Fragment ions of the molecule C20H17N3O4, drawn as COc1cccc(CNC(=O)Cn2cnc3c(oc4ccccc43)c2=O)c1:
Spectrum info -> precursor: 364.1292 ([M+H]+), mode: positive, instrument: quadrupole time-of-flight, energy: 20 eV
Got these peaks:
Product m/z	intensity	ion
121.0658	0.202	C8H9O+
187.0509	0.026	C10H7N2O2+
199.0507	0.101	C11H7N2O2+
227.0457	1.000	C12H7N2O3+
364.1302	0.436	C20H18N3O4+
